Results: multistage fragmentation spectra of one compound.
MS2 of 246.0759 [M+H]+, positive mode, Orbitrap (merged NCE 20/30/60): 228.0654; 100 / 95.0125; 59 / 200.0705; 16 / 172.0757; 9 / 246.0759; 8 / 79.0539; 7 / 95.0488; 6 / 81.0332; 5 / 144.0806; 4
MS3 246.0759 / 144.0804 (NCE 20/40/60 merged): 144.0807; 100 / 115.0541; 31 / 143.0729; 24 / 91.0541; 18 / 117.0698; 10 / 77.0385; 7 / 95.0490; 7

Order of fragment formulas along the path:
C13H12NO4+, minus C3H2O4 gives C10H10N+
Formula	C13H11NO4
Smiles	Cc1ccc(C(=O)O)cc1NC(=O)c1ccco1
